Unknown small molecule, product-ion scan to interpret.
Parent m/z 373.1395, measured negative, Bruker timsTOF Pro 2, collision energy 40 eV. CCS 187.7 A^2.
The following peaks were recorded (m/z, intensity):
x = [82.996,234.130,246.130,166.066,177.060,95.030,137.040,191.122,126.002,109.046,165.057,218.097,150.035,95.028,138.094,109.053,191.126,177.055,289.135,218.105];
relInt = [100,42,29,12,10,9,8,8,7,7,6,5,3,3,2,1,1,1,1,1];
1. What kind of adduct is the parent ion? [M-H]-
2. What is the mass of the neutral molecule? 374.1464
3. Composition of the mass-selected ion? C20H22FN2O2S-
4. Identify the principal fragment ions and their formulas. 246.130 C15H17FNO-, 234.130 C14H17FNO-, 82.996 C4H3S-
5. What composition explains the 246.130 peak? C15H17FNO-
6. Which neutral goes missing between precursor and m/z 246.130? C5H5NOS
7. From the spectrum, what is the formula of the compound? C20H23FN2O2S
8. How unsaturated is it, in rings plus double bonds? 10
9. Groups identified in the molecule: amide; benzene ring; thiophene; aryl fluoride
10. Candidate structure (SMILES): O=C(CCNC(=O)c1cccs1)NC(c1ccc(F)cc1)C1CCCC1
